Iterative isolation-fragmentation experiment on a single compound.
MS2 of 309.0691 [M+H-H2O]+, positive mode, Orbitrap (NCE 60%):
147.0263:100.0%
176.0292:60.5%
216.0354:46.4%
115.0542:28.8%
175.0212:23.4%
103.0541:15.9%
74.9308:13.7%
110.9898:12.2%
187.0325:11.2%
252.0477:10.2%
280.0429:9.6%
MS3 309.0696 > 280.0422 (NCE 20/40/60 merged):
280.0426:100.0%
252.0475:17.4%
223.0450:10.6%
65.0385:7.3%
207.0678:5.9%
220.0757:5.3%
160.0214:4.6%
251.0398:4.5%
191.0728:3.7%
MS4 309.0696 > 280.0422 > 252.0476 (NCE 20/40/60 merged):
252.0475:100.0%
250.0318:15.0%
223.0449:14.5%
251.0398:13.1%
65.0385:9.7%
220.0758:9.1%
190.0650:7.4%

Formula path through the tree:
C17H13N2O2S+ -(CH3N)-> C16H10NO2S+ -(CO)-> C15H10NOS+
formula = C17H14N2O3S
smiles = OC(CNc1nc2ccccc2o1)c1ccc(-c2ccco2)s1
